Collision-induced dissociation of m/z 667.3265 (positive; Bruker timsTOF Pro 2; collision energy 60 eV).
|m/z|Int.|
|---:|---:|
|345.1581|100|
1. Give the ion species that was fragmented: [2M+Na]+
2. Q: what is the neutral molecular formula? C20H22N2O2
